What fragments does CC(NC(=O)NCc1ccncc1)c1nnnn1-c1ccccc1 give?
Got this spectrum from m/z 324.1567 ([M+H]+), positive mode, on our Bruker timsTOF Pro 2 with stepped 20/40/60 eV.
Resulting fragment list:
>30%:
93.057 [C6H7N+], 135.056 [C7H7N2O+], 145.077
5-30%:
80.050 [C5H6N+], 92.050 [C6H6N+], 107.061 [C6H7N2+], 119.061 [C7H7N2+], 147.068 [C7H7N4+], 178.098 [C9H12N3O+], 190.109 [C9H12N5+], 324.157 [C16H18N7O+]
<5%:
77.038 [C6H5+]
